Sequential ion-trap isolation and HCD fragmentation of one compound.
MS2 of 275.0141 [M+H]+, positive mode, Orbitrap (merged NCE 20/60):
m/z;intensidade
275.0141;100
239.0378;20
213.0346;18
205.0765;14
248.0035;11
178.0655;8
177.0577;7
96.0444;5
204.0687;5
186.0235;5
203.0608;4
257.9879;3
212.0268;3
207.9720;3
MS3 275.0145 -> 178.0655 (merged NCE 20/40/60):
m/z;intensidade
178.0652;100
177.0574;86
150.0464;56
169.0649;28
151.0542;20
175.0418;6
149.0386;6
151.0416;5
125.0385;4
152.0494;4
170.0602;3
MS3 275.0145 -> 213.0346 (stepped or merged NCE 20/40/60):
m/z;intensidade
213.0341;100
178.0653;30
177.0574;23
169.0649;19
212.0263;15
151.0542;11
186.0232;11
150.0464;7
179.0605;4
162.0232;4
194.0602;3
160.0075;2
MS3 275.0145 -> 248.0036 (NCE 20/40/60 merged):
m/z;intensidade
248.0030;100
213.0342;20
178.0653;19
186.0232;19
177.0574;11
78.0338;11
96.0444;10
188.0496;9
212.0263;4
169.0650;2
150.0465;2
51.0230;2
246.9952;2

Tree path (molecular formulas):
C14H9Cl2N2+ -(CHCl2N)-> C13H8N+
C14H9Cl2N2+ -(CHClN)-> C13H8ClN+
C14H9Cl2N2+ -(CHN)-> C13H8Cl2N+
formula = C14H8Cl2N2
class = Halobenzenes
smiles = N#CC(=Cc1cc(Cl)cc(Cl)c1)c1cccnc1
